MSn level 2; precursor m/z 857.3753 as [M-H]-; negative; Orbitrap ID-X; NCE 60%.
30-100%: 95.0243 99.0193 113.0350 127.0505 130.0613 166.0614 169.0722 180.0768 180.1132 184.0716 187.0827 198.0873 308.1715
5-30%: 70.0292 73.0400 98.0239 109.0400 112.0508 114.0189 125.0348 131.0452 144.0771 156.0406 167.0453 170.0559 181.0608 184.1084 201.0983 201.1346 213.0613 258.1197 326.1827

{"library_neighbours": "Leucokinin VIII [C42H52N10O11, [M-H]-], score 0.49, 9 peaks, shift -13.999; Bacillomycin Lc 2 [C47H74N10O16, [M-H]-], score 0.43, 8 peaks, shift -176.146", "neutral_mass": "858.3832", "formula": "C33H54N12O15", "smiles": "CC(NC(=O)C1CCC(=O)N1)C(=O)NC(CCCCN)C(=O)NC(CO)C(=O)NC(CCC(N)=O)C(=O)NCC(=O)NCC(=O)NC(CO)C(=O)NC(CC(N)=O)C(=O)O", "name": "Nonathymulin"}
